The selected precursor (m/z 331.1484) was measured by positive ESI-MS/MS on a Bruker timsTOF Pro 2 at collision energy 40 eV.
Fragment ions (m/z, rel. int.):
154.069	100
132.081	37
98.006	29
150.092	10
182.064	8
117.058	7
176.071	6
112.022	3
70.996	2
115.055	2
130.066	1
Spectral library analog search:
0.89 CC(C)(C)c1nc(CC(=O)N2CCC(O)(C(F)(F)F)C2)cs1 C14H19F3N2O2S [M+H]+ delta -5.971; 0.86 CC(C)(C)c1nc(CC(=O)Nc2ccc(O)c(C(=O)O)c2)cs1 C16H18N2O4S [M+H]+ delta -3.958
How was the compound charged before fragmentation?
[M+H]+
Molecular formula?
C18H22N2O2S
What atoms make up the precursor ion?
C18H23N2O2S+
Assign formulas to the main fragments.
182.064 C9H12NOS+; 176.071 C10H10NO2+; 154.069 C8H12NS+; 150.092 C9H12NO+; 132.081 C9H10N+; 117.058 C8H7N+; 98.006 C4H4NS+
What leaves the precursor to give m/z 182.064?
C9H11NO
Predicted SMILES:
CC(C)(C)c1nc(CC(=O)N2CC(CO)c3ccccc32)cs1
